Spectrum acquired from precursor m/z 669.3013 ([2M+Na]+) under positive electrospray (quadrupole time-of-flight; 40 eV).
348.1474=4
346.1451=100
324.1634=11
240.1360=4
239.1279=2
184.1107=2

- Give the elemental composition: C17H25NO3S
- Identify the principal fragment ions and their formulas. 346.1451 C17H25NNaO3S+, 240.1360 C14H19NNaO+
- Predicted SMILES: CC(C)S(=O)(=O)C(C)C(=O)N1CCCc2cccc(CC)c21
